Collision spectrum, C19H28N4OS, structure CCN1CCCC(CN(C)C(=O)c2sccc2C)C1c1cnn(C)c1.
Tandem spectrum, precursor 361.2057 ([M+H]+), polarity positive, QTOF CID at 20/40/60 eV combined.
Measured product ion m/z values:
ion 95.061: 270;
ion 124.113: 75;
ion 125.006: 999;
ion 135.092: 343;
ion 149.108: 66;
ion 192.150: 86;
ion 206.166: 969;
ion 361.206: 628
Collision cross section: 188.7
